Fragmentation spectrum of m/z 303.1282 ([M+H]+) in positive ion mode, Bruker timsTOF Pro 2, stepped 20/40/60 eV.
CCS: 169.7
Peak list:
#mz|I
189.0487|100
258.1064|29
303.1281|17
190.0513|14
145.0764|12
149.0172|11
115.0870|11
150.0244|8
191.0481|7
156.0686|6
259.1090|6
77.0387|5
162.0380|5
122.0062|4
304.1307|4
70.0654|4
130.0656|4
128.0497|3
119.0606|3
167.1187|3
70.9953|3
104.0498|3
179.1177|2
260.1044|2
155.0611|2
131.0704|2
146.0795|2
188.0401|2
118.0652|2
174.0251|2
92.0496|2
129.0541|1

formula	C15H18N4OS
smiles	NC(=O)C1CCCN1Cc1csc(Nc2ccccc2)n1
name	1-{[2-(phenylamino)-1,3-thiazol-4-yl]methyl}pyrrolidine-2-carboxamide
